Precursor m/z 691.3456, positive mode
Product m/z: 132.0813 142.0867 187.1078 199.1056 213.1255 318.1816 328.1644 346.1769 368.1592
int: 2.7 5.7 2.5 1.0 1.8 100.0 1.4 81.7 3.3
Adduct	[2M+H]+
Formula	C18H23N3O4
Name	2-[2-oxo-3-(3-oxo-4-phenylpiperazin-1-yl)azepan-1-yl]acetic acid
Smiles	O=C(O)CN1CCCCC(N2CCN(c3ccccc3)C(=O)C2)C1=O
Instrument	Bruker timsTOF Pro 2
Collision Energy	40 eV
Ccs	249.8
